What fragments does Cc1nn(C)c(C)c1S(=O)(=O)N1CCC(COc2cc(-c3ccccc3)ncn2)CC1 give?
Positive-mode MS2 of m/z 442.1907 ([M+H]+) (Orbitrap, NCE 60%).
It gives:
'56.0495' '25'; '109.0760' '3'; '125.0710' '8'; '173.0381' '100'; '270.1275' '3'
